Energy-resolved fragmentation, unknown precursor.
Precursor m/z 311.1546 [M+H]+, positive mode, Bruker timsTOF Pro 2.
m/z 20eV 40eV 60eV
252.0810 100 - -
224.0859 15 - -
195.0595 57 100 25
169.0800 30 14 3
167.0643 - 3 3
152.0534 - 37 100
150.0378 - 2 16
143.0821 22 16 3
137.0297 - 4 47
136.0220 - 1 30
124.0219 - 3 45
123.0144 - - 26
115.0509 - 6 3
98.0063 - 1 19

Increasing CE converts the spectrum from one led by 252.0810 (C11H14N3O2S+) to one led by 152.0534 (C8H10NS+).
Fragments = 252.0810 C11H14N3O2S+; 224.0859 C10H14N3OS+; 195.0595 C9H11N2OS+; 169.0800 C8H13N2S+; 152.0534 C8H10NS+; 150.0378 C8H8NS+; 143.0821 C6H11N2O2+; 137.0297 C7H7NS+
Formula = C14H22N4O2S
Smiles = CCN(C)C(=O)CNC(=O)N1CCC(c2nccs2)CC1
